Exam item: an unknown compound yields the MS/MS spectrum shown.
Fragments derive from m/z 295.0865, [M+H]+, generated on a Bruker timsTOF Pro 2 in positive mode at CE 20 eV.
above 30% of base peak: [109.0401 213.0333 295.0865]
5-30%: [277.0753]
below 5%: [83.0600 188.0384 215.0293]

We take [M+H]+, so the intact neutral weighs 295.0865 - 1.0073 = 294.0792 Da.
Mass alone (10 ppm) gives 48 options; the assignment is C12H14N4O3S, error +1.9 ppm, RDBE 8.
Consistent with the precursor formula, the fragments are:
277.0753 C12H13N4O2S+, loss of water (H2O)
213.0333 C8H9N2O3S+, loss of C4H6N2
109.0401 C5H5N2O+, loss of C7H10N2O2S
83.0600 C4H7N2+, loss of C8H8N2O3S
Formula C12H14N4O3S - structure CCc1nc(NC(=O)c2ccnn2C)sc1C(=O)OC.
